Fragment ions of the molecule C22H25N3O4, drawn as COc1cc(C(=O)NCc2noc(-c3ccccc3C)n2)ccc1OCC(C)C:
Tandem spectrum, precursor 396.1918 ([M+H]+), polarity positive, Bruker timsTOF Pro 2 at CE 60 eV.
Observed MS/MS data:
      peak         MZ  Rel. Int.
         1   151.0395      1.000
         2   123.0449      0.549
         3   108.0215      0.201
         4    77.0394      0.072
         5    93.0343      0.052
         6   136.0163      0.032
CCS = 204.9
